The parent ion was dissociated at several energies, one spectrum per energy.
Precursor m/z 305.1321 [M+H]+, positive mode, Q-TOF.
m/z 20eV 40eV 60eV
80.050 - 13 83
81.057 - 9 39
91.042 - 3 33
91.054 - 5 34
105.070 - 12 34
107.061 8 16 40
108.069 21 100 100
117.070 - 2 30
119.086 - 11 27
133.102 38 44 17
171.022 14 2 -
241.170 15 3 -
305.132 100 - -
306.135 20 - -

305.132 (C16H21N2O2S+) dominates at low energy and 108.069 (C6H8N2+) at high energy.
Q: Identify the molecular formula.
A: C16H20N2O2S
Q: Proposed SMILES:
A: Cc1cccnc1NS(=O)(=O)c1c(C)c(C)cc(C)c1C
